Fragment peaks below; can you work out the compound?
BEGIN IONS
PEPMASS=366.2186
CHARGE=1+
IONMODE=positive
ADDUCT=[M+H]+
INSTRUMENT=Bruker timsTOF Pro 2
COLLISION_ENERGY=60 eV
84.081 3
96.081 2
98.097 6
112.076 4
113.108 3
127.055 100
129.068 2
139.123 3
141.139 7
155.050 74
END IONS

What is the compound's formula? C22H27N3O2. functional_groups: amide, tertiary amine, benzene ring, pyrrolidine. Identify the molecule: N-(3-{octahydro-1H-pyrrolo[1,2-a][1,4]diazepin-2-yl}-3-oxopropyl)naphthalene-2-carboxamide. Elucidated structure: O=C(NCCC(=O)N1CCCN2CCCC2C1)c1ccc2ccccc2c1.
